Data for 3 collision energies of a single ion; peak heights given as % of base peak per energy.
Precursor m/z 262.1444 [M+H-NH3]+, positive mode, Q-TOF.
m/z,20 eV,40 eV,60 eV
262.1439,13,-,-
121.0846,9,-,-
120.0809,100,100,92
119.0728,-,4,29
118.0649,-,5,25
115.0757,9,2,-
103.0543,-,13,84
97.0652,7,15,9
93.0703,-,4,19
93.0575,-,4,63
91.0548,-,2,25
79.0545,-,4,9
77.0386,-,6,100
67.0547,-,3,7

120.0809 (C8H10N+) is most intense at low collision energy but is overtaken by 77.0386 (C6H5+) at high collision energy.
What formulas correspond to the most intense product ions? 120.0809 C8H10N+; 119.0728 C8H9N+; 118.0649 C8H8N+; 103.0543 C8H7+; 97.0652 C6H9O+; 93.0703 C7H9+; 93.0575 C6H7N+; 91.0548 C7H7+
Composition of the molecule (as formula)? C15H22N2O3
Structural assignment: CC(N)c1ccc(NC(=O)C2(CO)CCOCC2)cc1
